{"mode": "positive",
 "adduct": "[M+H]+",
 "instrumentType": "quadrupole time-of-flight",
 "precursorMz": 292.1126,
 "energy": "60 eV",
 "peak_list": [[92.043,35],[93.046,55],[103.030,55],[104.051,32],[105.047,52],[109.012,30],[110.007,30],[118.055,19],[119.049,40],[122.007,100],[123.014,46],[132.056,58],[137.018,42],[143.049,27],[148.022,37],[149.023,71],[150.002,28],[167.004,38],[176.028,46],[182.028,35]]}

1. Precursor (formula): C14H18N3O2S+
2. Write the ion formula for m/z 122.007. C6H4NS+
3. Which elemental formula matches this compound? C14H17N3O2S
4. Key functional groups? ester; methoxy; pyrazole; thiazole
5. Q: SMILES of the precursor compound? C(C)(C)(C)n1cc(C=Cc2ncc(C(=O)OC)s2)cn1
